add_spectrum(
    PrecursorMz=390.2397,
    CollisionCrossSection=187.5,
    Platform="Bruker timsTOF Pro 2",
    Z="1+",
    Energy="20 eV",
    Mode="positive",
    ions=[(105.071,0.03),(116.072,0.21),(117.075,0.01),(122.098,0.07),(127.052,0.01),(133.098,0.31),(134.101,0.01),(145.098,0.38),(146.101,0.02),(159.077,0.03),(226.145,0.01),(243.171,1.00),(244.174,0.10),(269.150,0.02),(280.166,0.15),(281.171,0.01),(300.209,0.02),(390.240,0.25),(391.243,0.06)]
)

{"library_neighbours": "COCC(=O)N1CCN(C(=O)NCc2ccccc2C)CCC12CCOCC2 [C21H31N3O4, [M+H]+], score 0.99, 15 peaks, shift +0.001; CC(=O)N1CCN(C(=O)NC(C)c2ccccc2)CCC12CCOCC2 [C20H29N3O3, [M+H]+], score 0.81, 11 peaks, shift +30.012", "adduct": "[M+H]+", "formula": "C21H31N3O4", "precursor_ion": "C21H32N3O4+", "fragments": "280.166 C14H22N3O3+; 243.171 C12H23N2O3+; 145.098 C6H13N2O2+; 122.098 C8H12N+; 116.072 C5H10NO2+", "smiles": "COCC(=O)N1CCN(C(=O)NCc2cccc(C)c2)CCC12CCOCC2"}
